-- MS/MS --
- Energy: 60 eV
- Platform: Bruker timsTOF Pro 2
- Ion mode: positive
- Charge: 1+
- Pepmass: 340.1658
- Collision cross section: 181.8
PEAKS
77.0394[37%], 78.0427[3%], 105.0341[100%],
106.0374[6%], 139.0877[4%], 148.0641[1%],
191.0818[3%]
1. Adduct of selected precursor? [M+H]+
2. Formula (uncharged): C19H21N3O3
3. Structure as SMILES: COc1ccnc(N(C)C(=O)C2CCCN2C(=O)c2ccccc2)c1
